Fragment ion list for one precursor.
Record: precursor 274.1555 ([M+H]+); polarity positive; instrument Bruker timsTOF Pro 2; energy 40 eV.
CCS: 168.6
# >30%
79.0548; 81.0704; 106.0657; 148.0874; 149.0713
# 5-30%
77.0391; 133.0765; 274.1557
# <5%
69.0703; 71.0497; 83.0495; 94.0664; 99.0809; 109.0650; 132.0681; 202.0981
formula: C15H19N3O2
smiles: Cc1cc(C)nc(-c2noc(C3CCCOCC3)n2)c1
